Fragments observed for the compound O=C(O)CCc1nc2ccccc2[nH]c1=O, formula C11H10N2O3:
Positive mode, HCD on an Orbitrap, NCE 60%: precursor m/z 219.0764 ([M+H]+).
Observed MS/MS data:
<m_z>65.038 90.033 92.049 120.044 128.049 129.044 131.060 145.039 145.076 155.060 173.071</m_z>
<height>6 10 34 8 4 12 9 4 89 100 57</height>
<ann>"" "" "" "" "" "C8H5N2+" "C8H7N2+" "C8H5N2O+" "C9H9N2+" "C10H7N2+" "C10H9N2O+"</ann>
